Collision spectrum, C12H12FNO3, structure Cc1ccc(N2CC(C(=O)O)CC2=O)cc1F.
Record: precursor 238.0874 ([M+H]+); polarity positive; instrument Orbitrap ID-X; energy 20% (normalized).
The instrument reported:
intense [over 30%]: 238.0872 [C12H13FNO3+], 138.0713 [C8H9FN+]
moderate [5 to 30%]: 192.0818 [C11H11FNO+]
faint [up to 5%]: 220.0767 [C12H11FNO2+], 137.0396 [C8H6FO+]
